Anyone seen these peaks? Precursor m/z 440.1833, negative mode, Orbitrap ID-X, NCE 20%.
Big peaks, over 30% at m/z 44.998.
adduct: [M+HCOO]-
neutral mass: 395.1845
precursor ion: C23H26N3O6-
formula: C22H25N3O4
rdbe: 12
groups: amide; urea; benzene ring; piperidine
smiles: O=C(NCc1ccc2c(c1)OCCO2)NC1CCN(C(=O)c2ccccc2)CC1
